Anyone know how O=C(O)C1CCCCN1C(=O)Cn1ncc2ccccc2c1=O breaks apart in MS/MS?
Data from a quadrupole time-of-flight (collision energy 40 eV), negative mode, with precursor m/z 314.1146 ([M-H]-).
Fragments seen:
large (30-100%) | 132.045,128.072
medium (5-30%) | 145.041,131.037,102.035
Collision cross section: 180.0
